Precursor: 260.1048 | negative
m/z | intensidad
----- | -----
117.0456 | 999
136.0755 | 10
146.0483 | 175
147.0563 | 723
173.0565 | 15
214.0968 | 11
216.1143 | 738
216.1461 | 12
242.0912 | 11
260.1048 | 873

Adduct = [M-H]-
Candidate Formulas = C13H15N3O3 (+2.8 ppm), C11H17F2N3S (+3.6 ppm), C7H16N7O2P (+6.8 ppm); 15 CHNOPSFCl formulas within 10 ppm
Formula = C13H15N3O3
Fragments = 216.1143 C12H14N3O-; 147.0563 C8H7N2O-; 146.0483 C8H6N2O-; 117.0456 C7H5N2-
Smiles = CC(C)C(NC(=O)c1ccc2nccn2c1)C(=O)O
Instrument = Bruker timsTOF Pro 2
Collision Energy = 20 eV
Ccs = 163.9
